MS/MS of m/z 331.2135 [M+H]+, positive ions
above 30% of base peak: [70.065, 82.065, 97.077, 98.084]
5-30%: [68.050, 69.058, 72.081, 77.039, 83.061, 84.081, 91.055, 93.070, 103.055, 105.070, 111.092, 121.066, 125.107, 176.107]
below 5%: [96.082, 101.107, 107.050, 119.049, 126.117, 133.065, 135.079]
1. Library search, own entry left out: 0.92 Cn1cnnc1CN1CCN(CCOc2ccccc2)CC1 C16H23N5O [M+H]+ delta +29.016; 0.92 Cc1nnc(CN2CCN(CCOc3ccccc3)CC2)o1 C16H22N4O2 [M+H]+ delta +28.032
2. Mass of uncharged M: 330.2056
3. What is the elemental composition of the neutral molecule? C18H26N4O2
4. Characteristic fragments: 77.039 = phenyl
5. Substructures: tertiary amine, benzene ring, piperazine
6. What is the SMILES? N1(CCOc2ccccc2)CCN(Cc2nnc(C(C)C)o2)CC1
7. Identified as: 1-(2-phenoxyethyl)-4-{[5-(propan-2-yl)-1,3,4-oxadiazol-2-yl]methyl}piperazine
8. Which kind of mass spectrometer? Bruker timsTOF Pro 2
9. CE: 60 eV
10. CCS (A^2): 181.7
